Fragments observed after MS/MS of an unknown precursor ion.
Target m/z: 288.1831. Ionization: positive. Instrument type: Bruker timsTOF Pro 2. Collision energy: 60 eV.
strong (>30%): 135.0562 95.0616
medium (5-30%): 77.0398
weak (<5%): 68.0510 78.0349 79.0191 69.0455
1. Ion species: [M+H]+
2. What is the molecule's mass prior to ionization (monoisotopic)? 287.1746
3. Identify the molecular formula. C15H21N5O
4. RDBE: 8
5. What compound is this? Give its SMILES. CC(NC(=O)c1cc2n(n1)CCC2)c1cnn(C(C)C)c1
